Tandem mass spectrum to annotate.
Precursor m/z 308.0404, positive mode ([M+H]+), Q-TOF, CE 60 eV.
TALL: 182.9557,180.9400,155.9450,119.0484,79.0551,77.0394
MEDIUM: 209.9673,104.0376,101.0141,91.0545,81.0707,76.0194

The [M+H]+ assignment implies a neutral mass of 308.0404 - 1.0073 = 307.0331 Da.
Allowing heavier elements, C13H14BrN3O fits at +3.6 ppm (RDBE 8).
How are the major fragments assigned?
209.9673 C7H5BrN3+, loss of C6H10O
182.9557 C6H4BrN2+, loss of C7H11NO
180.9400 C6H2BrN2+, loss of C7H13NO
155.9450 C5H3BrN+, loss of C8H12N2O
104.0376 C6H4N2+, loss of C7H11BrNO
101.0141 C6HN2+, loss of C7H14BrNO
91.0545 C7H7+, loss of C6H8BrN3O
79.0551 C6H7+, loss of C7H8BrN3O
77.0394 C6H5+, loss of C7H10BrN3O
ID: c1c(Br)cnc(NC2CC23CCOCC3)c1C#N  FORMULA: C13H14BrN3O
